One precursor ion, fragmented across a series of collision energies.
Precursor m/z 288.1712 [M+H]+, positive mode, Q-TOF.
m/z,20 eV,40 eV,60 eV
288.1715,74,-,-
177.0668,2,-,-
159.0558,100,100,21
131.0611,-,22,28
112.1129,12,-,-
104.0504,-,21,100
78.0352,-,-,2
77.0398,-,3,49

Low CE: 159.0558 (C9H7N2O+) most intense. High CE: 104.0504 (C7H6N+) most intense.
Fragments	159.0558 C9H7N2O+, 131.0611 C8H7N2+, 112.1129 C7H14N+, 104.0504 C7H6N+, 77.0398 C6H5+
Formula	C16H21N3O2
Smiles	Cc1cc(C(=O)N2CCCC(C)(CO)C2)c2n[nH]cc2c1
